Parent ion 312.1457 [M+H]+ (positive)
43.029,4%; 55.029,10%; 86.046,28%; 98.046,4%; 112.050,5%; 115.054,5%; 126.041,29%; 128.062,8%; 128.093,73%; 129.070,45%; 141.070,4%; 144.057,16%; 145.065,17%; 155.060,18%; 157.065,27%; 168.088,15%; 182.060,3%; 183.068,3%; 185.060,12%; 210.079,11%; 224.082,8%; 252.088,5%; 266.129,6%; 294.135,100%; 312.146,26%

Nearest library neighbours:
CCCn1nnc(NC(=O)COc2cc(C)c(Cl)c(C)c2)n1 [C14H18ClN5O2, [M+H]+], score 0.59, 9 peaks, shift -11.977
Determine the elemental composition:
C16H17N5O2
The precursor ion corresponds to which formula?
C16H18N5O2+
Peak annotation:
294.135 C16H16N5O+; 129.070 C10H9+; 128.093 C4H10N5+
Canonical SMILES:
CCCn1nnc(NC(=O)COc2ccc3ccccc3c2)n1
Compound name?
2-(2-naphthyloxy)-N-(2-propyl-2H-tetraazol-5-yl)acetamide
Instrument:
Orbitrap ID-X
Which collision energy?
stepped or merged NCE 15/20/60
